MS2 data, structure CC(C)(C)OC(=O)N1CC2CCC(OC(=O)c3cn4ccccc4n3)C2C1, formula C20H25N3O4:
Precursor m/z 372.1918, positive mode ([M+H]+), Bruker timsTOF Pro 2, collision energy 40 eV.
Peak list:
#mz intensity label
81.0698 0.094 C6H9+
110.0969 0.259 C7H12N+
145.0402 0.731 C8H5N2O+
163.0508 1.000 C8H7N2O2+
272.1396 0.087 C15H18N3O2+
Ion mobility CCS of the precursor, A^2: 185.2
